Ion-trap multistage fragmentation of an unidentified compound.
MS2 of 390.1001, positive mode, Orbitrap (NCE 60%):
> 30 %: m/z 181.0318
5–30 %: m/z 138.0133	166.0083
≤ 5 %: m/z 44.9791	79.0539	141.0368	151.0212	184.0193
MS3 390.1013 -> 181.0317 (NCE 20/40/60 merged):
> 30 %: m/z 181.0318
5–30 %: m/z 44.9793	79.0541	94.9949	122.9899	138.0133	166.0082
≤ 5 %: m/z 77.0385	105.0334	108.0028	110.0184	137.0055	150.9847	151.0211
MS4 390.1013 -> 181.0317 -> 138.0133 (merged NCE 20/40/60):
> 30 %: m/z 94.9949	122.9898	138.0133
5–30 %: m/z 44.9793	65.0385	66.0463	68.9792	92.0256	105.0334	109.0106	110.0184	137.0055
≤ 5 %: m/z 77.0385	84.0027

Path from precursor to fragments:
C19H20NO6S+ -(C10H11NO4)-> C9H9O2S+ -(C2H3O)-> C7H6OS+
ADDUCT	[M+H]+
FORMULA	C19H19NO6S
SMILES	COC(=O)c1ccc(C(=O)OC)c(NC(=O)c2ccc(SC)cc2OC)c1
